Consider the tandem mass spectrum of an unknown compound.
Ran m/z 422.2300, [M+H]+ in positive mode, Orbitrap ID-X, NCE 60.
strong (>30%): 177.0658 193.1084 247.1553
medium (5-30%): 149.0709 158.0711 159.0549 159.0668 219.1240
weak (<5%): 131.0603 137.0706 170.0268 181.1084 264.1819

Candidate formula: C22H27N7O2. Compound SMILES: c1(N2CCOCC2)cc(N2CCCC(NC(=O)c3cccc4[nH]c(C)nc34)C2)ncn1.
